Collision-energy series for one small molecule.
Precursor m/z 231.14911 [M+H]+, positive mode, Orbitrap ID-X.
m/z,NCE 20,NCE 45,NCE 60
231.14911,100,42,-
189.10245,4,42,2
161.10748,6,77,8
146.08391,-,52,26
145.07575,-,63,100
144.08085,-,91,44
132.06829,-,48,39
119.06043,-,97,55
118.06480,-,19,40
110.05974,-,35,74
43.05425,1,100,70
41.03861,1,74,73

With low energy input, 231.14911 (C14H19N2O+) is the prominent product ion; with high energy input, 145.07575 (C9H9N2+) is.
Formula: C14H18N2O
Smiles: CC(C)C(=O)c1c(C(C)C)nn2ccccc12
Name: ibudilast
